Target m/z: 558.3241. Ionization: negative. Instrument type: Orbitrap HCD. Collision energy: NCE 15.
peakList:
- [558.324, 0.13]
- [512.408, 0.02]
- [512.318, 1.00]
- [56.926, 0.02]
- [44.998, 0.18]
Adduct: [M+HCOO]-
Formula: C29H41F2N5O
Fragments: 512.318 C29H40F2N5O-
Class: Alkaloids and derivatives > Tropane alkaloids
Groups: amide; tertiary amine; benzene ring; piperidine; pyrrolidine
Smiles: Cc1nnc(C(C)C)n1C1CC2CCC(C1)N2CCC(NC(=O)C1CCC(F)(F)CC1)c1ccccc1
Name: Maraviroc
